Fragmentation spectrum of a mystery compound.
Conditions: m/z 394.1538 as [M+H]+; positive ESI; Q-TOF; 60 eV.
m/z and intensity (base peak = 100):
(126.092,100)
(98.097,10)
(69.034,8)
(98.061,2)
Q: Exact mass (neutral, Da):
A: 393.1455
Q: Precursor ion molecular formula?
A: C19H25ClN3O4+
Q: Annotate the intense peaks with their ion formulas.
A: 126.092 C7H12NO+; 98.097 C6H12N+; 69.034 C4H5O+
Q: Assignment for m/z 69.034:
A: C4H5O+
Q: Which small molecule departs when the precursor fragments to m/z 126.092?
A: C12H13ClN2O3
Q: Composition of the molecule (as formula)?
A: C19H24ClN3O4
Q: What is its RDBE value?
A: 9
Q: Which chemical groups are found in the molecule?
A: amide; lactam; benzene ring; morpholine; aryl chloride
Q: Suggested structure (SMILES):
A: CCC(C(=O)Nc1ccc(C(=O)N2CCOCC2)c(Cl)c1)N1CCCC1=O
